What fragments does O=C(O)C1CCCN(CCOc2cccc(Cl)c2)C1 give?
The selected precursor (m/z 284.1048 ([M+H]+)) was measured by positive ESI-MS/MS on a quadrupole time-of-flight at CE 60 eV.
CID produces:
STRONG: 91.0547 [C7H7+]; 96.0811 [C6H10N+]; 82.0657 [C5H8N+]; 84.0813 [C5H10N+]; 83.0732 [C5H9N+]; 111.0001 [C6H4Cl+]
MEDIUM: 110.0968 [C7H12N+]; 120.0567; 68.0499 [C4H6N+]; 75.0230 [C6H3+]; 102.0467 [C8H6+]; 65.0390 [C5H5+]; 101.0380 [C8H5+]; 80.0496 [C5H6N+]; 70.0660 [C4H8N+]; 67.0548 [C5H7+]; 119.0486 [C8H7O+]; 94.0660 [C6H8N+]
Collision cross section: 167.4
